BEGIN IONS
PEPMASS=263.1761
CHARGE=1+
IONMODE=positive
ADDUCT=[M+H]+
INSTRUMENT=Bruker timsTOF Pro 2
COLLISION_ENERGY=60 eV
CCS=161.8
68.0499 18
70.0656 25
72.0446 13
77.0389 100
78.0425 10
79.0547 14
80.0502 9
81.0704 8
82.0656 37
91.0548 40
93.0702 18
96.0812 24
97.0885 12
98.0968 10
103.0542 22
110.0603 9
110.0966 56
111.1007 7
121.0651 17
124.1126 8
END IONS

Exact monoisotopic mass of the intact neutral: 262.1681
Formulas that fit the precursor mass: C8H22N8S (0.0 ppm), C15H22N2O2 (+2.7 ppm), C13H27O3P (-3.7 ppm), C10H23ClN6 (+5.9 ppm), C8H19FN8O (+8.5 ppm); 7 CHNOPSFCl formulas within 10 ppm
Molecular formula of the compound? C15H22N2O2
Which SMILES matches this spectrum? CC1CCC(C(N)=O)CN1CCOc1ccccc1
